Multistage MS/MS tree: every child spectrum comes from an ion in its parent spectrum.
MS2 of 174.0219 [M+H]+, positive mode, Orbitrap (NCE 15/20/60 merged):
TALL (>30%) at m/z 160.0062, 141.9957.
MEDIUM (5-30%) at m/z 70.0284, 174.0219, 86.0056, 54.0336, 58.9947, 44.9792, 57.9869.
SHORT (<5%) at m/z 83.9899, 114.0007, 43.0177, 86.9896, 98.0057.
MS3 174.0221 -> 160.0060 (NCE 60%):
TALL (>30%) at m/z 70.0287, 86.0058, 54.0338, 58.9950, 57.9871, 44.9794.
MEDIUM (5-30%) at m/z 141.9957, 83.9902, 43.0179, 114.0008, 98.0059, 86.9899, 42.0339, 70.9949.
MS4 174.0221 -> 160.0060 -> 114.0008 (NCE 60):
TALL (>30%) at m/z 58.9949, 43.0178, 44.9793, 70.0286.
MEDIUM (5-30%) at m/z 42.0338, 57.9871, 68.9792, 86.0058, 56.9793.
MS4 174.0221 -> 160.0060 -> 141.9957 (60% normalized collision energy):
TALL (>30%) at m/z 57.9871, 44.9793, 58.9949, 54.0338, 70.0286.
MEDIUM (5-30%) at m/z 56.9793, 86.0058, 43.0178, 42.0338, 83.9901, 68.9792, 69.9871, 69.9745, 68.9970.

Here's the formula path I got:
C6H8NO3S+ -(CH2)-> C5H6NO3S+ -(CH2O2)-> C4H4NOS+
C6H8NO3S+ -(CH2)-> C5H6NO3S+ -(H2O)-> C5H4NO2S+
formula	C6H7NO3S
smiles	c1nc(COC)sc1C(=O)O
